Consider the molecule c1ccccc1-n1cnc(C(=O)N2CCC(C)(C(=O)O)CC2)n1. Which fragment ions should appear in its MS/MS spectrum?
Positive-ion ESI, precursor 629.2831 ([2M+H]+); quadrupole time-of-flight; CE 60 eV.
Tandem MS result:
201.0780 100 C10H9N4O+, 315.1456 87 C16H19N4O3+, 269.1409 67 C15H17N4O+, 189.0777 58 C9H9N4O+, 172.0509 35 C9H6N3O+, 297.1340 7 C16H17N4O2+, 81.0696 2 C6H9+, 190.0604 2, 126.0921 2 C7H12NO+
CCS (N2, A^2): 247.0
